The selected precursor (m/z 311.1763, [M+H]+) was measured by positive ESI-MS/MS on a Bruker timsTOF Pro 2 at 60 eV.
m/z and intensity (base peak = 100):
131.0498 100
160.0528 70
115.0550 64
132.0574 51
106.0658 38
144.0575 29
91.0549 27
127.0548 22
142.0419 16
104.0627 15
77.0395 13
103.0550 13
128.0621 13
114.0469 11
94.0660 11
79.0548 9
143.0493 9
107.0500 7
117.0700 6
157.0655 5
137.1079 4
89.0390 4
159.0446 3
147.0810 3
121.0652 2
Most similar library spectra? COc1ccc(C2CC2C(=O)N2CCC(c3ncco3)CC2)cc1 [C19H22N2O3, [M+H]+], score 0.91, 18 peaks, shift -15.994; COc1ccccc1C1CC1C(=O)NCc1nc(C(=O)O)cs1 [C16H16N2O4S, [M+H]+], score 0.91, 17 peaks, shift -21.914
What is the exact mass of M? 310.1681
Assigned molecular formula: C19H22N2O2
Best-matching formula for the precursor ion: C19H23N2O2+
For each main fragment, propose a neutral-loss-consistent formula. 160.0528 C10H8O2+, 132.0574 C9H8O+, 131.0498 C9H7O+, 115.0550 C9H7+, 106.0658 C7H8N+
Identify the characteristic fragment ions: 91.0549 = benzyl/tropylium; 77.0395 = phenyl
Connectivity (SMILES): COc1cccc(C2CC2C(=O)N(C)Cc2cccc(C)n2)c1
